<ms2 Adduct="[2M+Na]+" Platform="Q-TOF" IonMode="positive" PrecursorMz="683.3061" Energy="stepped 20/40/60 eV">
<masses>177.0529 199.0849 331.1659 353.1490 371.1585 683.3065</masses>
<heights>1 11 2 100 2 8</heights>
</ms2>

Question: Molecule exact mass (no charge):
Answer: 330.1580
Question: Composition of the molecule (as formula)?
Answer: C18H22N2O4
Question: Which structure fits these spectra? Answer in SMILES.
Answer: CC(C)Oc1ccc(C#N)cc1NC(=O)CC1(C(=O)O)CCCC1
